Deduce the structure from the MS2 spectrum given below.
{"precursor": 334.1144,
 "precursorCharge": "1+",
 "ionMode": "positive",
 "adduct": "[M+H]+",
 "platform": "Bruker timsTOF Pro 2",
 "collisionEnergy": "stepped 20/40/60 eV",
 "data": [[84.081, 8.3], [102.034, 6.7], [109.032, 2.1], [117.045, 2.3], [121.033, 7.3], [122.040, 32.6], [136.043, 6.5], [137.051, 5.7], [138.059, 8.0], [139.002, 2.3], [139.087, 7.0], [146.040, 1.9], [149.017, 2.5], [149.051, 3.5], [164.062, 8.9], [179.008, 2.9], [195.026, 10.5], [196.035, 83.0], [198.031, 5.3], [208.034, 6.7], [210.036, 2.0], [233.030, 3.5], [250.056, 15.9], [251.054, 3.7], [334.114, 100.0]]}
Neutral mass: 333.1060
Proposed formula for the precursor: C15H17FN5OS+
Can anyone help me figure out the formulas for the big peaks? 250.056 C10H9FN5S+, 208.034 C9H7FN3S+, 196.035 C8H7FN3S+, 164.062 C8H7FN3+, 139.087 C7H11N2O+
Which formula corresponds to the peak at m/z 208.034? C9H7FN3S+
What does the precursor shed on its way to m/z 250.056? C5H8O
Which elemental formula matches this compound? C15H16FN5OS
What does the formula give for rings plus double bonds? 10
Moieties: thioether; benzene ring; aryl fluoride
Give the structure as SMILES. CC(C)Cc1nc(CSc2nnc(-c3ccccc3F)[nH]2)no1
